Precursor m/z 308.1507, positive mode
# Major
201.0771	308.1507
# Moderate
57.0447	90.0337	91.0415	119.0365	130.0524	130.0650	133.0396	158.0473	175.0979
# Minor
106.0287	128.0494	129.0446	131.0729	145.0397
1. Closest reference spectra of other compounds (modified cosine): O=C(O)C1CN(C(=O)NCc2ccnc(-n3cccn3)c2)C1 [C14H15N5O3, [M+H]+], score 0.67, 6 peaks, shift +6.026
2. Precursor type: [M+H]+
3. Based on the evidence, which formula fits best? C17H17N5O
4. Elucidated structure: Cc1cn(-c2ccc(NC(=O)Nc3ccccc3C)cc2)nn1
5. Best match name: DDX3-IN-1
6. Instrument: Orbitrap ID-X, MSn scans merged into one pseudo-MS2
7. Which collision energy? merged NCE 20/30/40/60
